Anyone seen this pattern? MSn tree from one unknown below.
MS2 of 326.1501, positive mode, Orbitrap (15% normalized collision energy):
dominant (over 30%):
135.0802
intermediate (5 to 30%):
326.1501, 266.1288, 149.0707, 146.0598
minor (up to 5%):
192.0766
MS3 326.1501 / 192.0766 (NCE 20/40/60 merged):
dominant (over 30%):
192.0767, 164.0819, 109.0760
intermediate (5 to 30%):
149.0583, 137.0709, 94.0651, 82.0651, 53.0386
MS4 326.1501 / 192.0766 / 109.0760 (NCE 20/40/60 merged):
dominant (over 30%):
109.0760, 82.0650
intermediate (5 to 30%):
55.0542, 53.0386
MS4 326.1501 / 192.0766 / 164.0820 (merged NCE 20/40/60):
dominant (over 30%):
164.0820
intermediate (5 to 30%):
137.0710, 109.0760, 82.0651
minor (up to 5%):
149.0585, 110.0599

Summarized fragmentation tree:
C18H20N3O3+, minus C9H10O gives C9H10N3O2+, minus CO gives C8H10N3O+
So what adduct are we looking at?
[M+H]+
Elemental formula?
C18H19N3O3
Annotated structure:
COC(C)(c1ccccc1)c1nc(-c2ccc(C)n(C)c2=O)no1
